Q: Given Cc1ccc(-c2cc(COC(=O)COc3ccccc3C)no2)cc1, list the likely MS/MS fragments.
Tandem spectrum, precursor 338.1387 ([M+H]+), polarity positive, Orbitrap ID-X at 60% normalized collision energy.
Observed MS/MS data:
Intense: m/z 91.0544 [C7H7+],117.0702,119.0495 [C8H7O+],121.0652 [C8H9O+]
Moderate: m/z 80.0132 [C4H2NO+],93.0700 [C7H9+],105.0702 [C8H9+],107.0495 [C7H7O+],109.0650 [C7H9O+],115.0545 [C9H7+],143.0735 [C10H9N+],144.0813 [C10H10N+],145.0653 [C10H9O+]
Faint: m/z 142.0657 [C10H8N+]
